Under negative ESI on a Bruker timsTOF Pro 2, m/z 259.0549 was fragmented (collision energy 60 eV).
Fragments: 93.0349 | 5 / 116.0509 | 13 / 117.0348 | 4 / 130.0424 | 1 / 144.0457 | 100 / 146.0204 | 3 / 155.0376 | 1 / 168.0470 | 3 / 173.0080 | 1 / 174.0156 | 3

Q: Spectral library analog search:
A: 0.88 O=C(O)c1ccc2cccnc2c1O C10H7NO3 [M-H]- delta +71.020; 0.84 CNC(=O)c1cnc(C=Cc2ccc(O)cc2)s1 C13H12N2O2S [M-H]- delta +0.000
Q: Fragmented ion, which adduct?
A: [M-H]-
Q: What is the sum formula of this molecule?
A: C13H12N2O2S
Q: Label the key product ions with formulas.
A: 117.0348 C8H5O-; 93.0349 C6H5O-
Q: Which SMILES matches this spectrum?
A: c1ccc(C=Cc2ncc(C(=O)NC)s2)cc1O
